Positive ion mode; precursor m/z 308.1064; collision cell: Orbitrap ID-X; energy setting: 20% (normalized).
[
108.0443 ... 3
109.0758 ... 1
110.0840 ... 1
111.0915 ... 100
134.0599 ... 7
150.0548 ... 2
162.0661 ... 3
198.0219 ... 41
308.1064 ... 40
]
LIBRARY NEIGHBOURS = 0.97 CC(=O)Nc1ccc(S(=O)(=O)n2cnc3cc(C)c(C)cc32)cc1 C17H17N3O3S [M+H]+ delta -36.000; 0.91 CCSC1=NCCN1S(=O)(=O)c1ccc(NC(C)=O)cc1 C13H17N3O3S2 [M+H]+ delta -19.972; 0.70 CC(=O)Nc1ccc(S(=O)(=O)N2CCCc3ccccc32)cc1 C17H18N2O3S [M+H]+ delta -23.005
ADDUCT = [M+H]+
CANDIDATE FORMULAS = C14H17N3O3S (+0.2 ppm), C11H21ClF3NOS (+2.2 ppm), C8H20Cl2FN5O2 (+4.3 ppm); 24 CHNOPSFCl formulas within 5 ppm
FORMULA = C14H17N3O3S
FRAGMENTS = 198.0219 C8H8NO3S+; 134.0599 C8H8NO+; 111.0915 C6H11N2+
SMILES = CCc1nc(C)cn1S(=O)(=O)c1ccc(NC(C)=O)cc1
